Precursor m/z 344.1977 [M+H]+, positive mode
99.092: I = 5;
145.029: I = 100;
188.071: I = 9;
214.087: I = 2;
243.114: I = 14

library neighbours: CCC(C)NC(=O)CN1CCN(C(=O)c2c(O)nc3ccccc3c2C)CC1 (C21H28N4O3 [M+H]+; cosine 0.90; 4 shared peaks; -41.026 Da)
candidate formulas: C12H25N9OS (+0.4 ppm), C16H26FN3O4 (-0.9 ppm), C19H25N3O3 (+2.4 ppm), C13H27F2N3O5 (-4.2 ppm); 39 CHNOPSFCl formulas within 10 ppm
formula: C19H25N3O3
smiles: CCC(C)NC(=O)CN1CCN(C(=O)c2coc3ccccc23)CC1
instrument: Bruker timsTOF Pro 2
collision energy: 40 eV
ccs: 193.5
